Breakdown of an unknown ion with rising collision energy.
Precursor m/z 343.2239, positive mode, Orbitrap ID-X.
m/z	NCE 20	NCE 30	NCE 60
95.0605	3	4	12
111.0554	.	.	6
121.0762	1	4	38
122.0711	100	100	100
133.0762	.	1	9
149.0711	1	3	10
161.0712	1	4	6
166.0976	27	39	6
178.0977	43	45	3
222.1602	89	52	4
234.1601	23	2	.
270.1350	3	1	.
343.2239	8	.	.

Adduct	[M+H]+
Formula	C18H26N6O
Smiles	Cc1cnc(NCC2CC(=O)N(C(C)(C)C)C2c2cnn(C)c2)nc1
